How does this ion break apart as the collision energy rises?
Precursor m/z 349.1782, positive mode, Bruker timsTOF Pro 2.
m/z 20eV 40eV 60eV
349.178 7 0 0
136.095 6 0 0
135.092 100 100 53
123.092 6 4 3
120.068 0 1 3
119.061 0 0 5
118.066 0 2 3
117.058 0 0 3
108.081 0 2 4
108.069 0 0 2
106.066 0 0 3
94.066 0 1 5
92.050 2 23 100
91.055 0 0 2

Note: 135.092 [C8H11N2+] is the top peak at low CE, replaced by 92.050 [C6H6N+] once the energy is high.
ADDUCT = [M+H]+
FRAGMENTS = 135.092 C8H11N2+, 92.050 C6H6N+
FORMULA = C19H20N6O
SMILES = CN(C)c1ncccc1CNc1ccc(C(=O)Nc2ccccc2)nn1
